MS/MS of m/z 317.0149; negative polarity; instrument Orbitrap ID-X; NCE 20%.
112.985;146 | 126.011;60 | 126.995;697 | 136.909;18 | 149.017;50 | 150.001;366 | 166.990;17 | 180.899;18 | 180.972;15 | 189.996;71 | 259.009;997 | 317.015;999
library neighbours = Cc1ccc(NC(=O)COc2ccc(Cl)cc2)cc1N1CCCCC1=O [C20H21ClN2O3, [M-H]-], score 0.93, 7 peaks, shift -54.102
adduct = [M-H]-
candidate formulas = C12H15Cl2F3S (-0.6 ppm), C14H13Cl2FO3 (-1.3 ppm), C15H11ClN2O2S (-2.5 ppm), C12H11FO7S (+3.9 ppm); 47 CHNOPSFCl formulas within 5 ppm
formula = C15H11ClN2O2S
groups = amide, benzene ring, thiazole, aryl chloride
smiles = O=C(COc1ccc(Cl)cc1)Nc1ccc2ncsc2c1
